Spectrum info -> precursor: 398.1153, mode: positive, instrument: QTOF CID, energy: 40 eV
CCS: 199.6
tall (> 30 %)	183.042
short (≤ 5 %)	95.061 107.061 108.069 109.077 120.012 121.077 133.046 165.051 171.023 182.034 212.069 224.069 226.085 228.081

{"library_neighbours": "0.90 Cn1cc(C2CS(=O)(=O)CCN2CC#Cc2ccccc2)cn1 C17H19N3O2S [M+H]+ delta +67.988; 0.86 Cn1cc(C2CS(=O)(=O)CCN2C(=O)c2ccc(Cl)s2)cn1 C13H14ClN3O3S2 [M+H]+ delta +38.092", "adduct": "[M+H]+", "formula": "C18H18F3N3O2S", "fragments": "183.042 C10H6F3+; 120.012 C3H6NO2S+", "smiles": "Cn1cc(C2CS(=O)(=O)CCN2CC#Cc2ccc(C(F)(F)F)cc2)cn1"}
